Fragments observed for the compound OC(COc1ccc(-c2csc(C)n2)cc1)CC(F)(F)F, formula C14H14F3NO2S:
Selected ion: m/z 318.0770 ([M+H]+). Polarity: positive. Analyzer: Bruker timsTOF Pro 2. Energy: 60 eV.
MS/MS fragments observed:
strong (>30%): 163.045 133.011 122.019 121.011 107.049 89.039
medium (5-30%): 192.048 191.040 176.053 174.037 173.029 162.038 159.014 151.021 150.014 135.026 118.042 105.058 78.047 77.039
CCS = 176.7
